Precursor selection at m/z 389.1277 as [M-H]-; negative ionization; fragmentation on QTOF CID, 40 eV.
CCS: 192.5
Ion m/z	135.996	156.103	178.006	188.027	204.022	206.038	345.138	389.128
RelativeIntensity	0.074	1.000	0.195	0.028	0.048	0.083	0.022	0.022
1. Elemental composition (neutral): C20H23ClN2O4
2. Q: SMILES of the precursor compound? O=C(O)CCC1CCCN(C(=O)CCc2ncc(-c3ccc(Cl)cc3)o2)C1
3. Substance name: 3-(1-{3-[5-(4-chlorophenyl)-1,3-oxazol-2-yl]propanoyl}piperidin-3-yl)propanoic acid
